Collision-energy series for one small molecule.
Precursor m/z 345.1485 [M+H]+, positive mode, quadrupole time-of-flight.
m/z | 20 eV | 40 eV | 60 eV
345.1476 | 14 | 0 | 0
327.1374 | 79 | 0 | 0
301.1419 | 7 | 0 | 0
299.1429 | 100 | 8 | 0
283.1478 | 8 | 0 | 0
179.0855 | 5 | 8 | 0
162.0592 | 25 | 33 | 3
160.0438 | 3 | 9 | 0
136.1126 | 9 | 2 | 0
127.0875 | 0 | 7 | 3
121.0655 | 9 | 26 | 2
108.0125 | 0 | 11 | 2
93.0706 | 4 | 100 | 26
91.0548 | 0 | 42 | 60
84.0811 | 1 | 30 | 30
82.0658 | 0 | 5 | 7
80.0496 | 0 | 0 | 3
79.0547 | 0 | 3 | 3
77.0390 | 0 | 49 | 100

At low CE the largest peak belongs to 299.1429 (C14H23N2O3S+); by high CE, 77.0390 (C6H5+) is largest.
FRAGMENTS: 327.1374 C15H23N2O4S+, 299.1429 C14H23N2O3S+, 162.0592 C6H12NO2S+, 121.0655 C8H9O+, 108.0125 C2H6NO2S+, 93.0706 C7H9+, 91.0548 C7H7+, 84.0811 C5H10N+
FORMULA: C15H24N2O5S
SMILES: CS(=O)(=O)N1CCC(CNC(=O)C2(C(=O)O)CC3(CCC3)C2)C1
